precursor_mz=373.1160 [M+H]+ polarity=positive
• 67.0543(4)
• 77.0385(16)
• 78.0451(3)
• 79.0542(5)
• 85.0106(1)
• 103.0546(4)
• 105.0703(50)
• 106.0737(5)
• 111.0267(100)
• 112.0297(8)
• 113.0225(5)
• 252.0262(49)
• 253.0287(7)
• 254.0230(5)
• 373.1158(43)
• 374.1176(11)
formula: C18H20N4OS2
groups: amide; thioether; benzene ring; thiophene
smiles: Cc1ccccc1CNC(=O)CSc1nncn1CCc1cccs1
instrument: Bruker timsTOF Pro 2
collision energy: 20/40/60 eV combined
ccs: 189.8
